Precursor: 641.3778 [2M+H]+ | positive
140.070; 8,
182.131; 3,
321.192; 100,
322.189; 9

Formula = C16H24N4O3
Fragments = 321.192 C16H25N4O3+, 140.070 C7H10NO2+
Smiles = O=C(CN1CCCCC1=O)NC1CC(Cn2ccnc2)CC1O
Instrument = Bruker timsTOF Pro 2
Collision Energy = 40 eV
Ccs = 240.8
